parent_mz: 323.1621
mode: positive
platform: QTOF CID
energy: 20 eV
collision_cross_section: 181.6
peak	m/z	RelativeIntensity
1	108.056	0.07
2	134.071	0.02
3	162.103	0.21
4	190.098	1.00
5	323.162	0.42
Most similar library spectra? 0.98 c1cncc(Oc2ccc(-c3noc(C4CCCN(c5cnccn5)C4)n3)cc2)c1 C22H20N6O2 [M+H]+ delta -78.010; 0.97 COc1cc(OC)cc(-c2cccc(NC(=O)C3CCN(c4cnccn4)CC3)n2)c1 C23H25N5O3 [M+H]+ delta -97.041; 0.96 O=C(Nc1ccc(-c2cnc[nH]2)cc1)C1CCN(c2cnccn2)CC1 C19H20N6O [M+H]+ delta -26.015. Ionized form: [M+H]+. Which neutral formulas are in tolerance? C17H18N6O (+1.9 ppm), C13H26N2O5S (-4.4 ppm), C16H25F3OS (-9.3 ppm); 39 CHNOPSFCl formulas within 10 ppm. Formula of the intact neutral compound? C17H18N6O. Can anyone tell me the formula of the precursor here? C17H19N6O+. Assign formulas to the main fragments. 190.098 C10H12N3O+, 162.103 C9H12N3+, 108.056 C5H6N3+. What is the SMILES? O=C(Nc1ccc2[nH]ncc2c1)C1CCN(c2cnccn2)CC1.
